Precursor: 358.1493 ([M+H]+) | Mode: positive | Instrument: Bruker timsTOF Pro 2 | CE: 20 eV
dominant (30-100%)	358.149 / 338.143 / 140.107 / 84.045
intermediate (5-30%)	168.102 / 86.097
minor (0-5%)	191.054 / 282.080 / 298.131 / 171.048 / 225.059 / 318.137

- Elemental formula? C15H18F3N5O2
- Calc. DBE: 8
- Structure, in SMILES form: CC(C)CN1CC(c2nc(-c3cn(C)nc3C(F)(F)F)no2)CC1=O
- Give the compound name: 4-{3-[1-methyl-3-(trifluoromethyl)-1H-pyrazol-4-yl]-1,2,4-oxadiazol-5-yl}-1-(2-methylpropyl)pyrrolidin-2-one
